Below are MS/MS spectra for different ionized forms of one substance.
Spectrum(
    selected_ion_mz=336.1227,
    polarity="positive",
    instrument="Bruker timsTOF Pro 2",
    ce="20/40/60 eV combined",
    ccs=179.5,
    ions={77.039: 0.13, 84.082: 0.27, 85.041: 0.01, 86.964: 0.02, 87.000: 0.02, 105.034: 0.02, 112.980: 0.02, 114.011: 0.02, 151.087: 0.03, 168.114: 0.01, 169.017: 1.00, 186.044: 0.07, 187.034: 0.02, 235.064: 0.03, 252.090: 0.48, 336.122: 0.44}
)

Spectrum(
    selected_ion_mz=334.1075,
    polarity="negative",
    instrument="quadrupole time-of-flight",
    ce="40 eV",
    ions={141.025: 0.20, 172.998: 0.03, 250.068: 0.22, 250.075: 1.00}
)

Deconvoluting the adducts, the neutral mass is 335.1154 from 336.1227 as [M+H]+, 335.1148 from 334.1075 as [M-H]-.
- Write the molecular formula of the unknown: C15H18ClN5O2
- Main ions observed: from the [M-H]- precursor, 250.075 C12H13ClN3O-
- Enter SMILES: O=C(NC1CCCC1Oc1cn[nH]c1)c1[nH]nc(C2CC2)c1Cl
